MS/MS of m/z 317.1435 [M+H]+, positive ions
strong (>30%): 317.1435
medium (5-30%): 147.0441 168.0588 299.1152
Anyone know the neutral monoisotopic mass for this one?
316.1358
Neutral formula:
C16H20N4OS
m/z 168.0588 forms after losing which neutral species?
C9H11NO
Structural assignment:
COc1ccccc1N1CCN(c2nnc(C3CC3)s2)CC1
Instrument:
Orbitrap ID-X
Energy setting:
NCE 20%
